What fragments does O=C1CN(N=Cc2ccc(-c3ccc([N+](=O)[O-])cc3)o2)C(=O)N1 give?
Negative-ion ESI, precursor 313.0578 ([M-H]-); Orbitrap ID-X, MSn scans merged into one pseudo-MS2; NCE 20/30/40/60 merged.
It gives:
41.9981;100 CNO-,
45.9932;30 NO2-,
91.0187;12 C6H3O-,
99.0195;5 C3H3N2O2-,
100.0317;3,
116.0266;7,
122.0245;5 C6H4NO2-,
142.0422;5,
146.0244;32,
155.0498;3 C11H7O-,
200.0346;36 C11H6NO3-,
214.0502;15,
228.0406;30 C11H6N3O3-,
270.0513;20 C13H8N3O4-,
313.0569;59 C14H9N4O5-
